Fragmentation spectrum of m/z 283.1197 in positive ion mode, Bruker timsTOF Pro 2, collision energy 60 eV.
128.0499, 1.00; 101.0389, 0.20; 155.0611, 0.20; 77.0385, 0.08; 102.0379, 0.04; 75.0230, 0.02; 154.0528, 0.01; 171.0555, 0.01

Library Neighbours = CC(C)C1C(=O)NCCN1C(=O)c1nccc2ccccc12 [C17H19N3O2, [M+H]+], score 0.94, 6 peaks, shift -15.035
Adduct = [M+H]+
Formula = C15H14N4O2
Groups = amide; benzene ring; pyridine
Smiles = c1cccc2ccc(-c3noc(C(C)NC(C)=O)n3)nc12
Name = N-[(1S)-1-[3-(quinolin-2-yl)-1,2,4-oxadiazol-5-yl]ethyl]acetamide
